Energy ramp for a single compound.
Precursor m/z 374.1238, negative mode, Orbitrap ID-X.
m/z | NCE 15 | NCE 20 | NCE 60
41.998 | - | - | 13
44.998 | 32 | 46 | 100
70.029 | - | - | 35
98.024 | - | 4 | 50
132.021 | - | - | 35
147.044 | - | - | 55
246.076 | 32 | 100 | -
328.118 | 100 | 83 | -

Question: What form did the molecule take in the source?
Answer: [M+HCOO]-
Question: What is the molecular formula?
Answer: C18H19NO5
Question: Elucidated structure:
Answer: COc1cccc2cc(C(=O)NCC(C)(O)Cc3ccco3)oc12
